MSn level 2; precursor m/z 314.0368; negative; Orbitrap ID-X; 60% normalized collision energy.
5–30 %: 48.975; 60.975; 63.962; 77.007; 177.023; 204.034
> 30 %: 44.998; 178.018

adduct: [M+HCOO]-
candidate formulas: C9H14ClFNO3P (+0.8 ppm), C11H12ClN3OS (-1.4 ppm), C8H15NO5S2 (-2.1 ppm); 15 CHNOPSFCl formulas within 5 ppm
formula: C11H12ClN3OS
precursor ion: C12H13ClN3O3S-
smiles: C[S+]([O-])CCNc1ccc2cc(Cl)cnc2n1
